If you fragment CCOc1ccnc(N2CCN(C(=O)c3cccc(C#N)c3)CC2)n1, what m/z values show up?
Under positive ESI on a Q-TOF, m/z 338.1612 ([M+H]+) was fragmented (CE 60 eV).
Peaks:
74.016 (2) (C6H2+)
75.024 (6) (C6H3+)
76.019 (2)
95.025 (2) (C4H3N2O+)
102.035 (100) (C7H4N+)
120.045 (3) (C7H6NO+)
130.029 (53) (C8H4NO+)
130.041 (18) (C7H4N3+)
